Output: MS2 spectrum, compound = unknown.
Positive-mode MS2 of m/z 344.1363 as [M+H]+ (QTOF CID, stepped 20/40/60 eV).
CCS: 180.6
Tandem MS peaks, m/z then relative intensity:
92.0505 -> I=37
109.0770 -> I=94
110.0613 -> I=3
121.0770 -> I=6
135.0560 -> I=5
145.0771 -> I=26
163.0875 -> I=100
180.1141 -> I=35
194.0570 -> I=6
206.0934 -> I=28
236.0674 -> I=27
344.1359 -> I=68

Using [M+H]+, the arithmetic 344.1363 - 1.0073 gives 343.1290 Da for M.
Entry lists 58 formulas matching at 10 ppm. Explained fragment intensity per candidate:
C13H18FN5O5 -0.5 ppm, 100%
C14H22N3O5P -2.0 ppm, 100%
C16H17N5O4 +2.8 ppm, 100%
C11H18ClN9O2 +5.3 ppm, 100%
Parsimony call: C16H17N5O4 (+2.8 ppm, RDBE 11) beats C13H18FN5O5, which covers the fragments equally but needs more heteroatom kinds.
Annotated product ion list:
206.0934 C10H12N3O2+, loss of C6H6N2O2
180.1141 C9H14N3O+, loss of C7H4N2O3
163.0875 C9H11N2O+, loss of C7H7N3O3
109.0770 C6H9N2+, loss of C10H9N3O4
92.0505 C6H6N+, loss of C10H12N4O4
Bond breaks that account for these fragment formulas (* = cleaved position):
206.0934 *C(=O)NCCC(=O)Nc1cccc(C)n1
180.1141 *NCCC(=O)Nc1cccc(C)n1
163.0875 *CCC(=O)Nc1cccc(C)n1
109.0770 *Nc1cccc(C)n1
Candidate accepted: Cc1cccc(NC(=O)CCNC(=O)Nc2cccc([N+](=O)[O-])c2)n1, C16H17N5O4.
